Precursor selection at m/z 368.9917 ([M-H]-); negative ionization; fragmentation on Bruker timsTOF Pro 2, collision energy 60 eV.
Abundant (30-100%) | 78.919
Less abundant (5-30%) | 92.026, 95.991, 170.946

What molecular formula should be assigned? C14H15BrN2O3S
What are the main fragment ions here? 170.946 C6H4BrO-; 95.991 C4H2NS-; 92.026 C6H4O-; 78.919 Br-
Substructure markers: 78.919 = bromide
Functional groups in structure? amide, alcohol, benzene ring, thiazole, aryl bromide
Canonical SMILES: c1(Br)ccc(OC(C)C(=O)NCc2nc(CO)cs2)cc1
What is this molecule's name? 2-(4-bromophenoxy)-N-{[4-(hydroxymethyl)-1,3-thiazol-2-yl]methyl}propanamide
